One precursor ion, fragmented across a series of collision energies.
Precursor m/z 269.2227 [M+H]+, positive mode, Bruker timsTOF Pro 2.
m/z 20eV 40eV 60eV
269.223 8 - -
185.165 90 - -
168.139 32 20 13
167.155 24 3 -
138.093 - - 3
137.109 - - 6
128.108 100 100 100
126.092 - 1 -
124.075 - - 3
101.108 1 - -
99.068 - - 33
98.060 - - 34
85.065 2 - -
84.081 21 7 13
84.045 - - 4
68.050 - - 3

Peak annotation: 185.165 C10H21N2O+, 168.139 C10H18NO+, 167.155 C10H19N2+, 128.108 C7H14NO+, 99.068 C5H9NO+, 98.060 C5H8NO+, 84.081 C5H10N+
What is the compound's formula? C15H28N2O2
Inferred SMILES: CCC(C)C(=O)NCCN(C(=O)C(C)CC)C1CC1
